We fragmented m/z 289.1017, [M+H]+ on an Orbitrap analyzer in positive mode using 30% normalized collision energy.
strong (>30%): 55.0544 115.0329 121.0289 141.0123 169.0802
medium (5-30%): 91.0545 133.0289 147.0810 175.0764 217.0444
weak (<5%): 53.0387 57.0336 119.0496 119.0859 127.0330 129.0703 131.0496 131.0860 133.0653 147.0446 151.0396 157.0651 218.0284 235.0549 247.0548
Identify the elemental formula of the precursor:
C15H17N2O2S+
m/z 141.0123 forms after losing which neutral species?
C10H12O
Which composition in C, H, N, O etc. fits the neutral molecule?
C15H16N2O2S
Moieties:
amide; benzene ring; thiazole
Assigned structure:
Cc1cnc(NC(=O)c2ccccc2OCC2CC2)s1
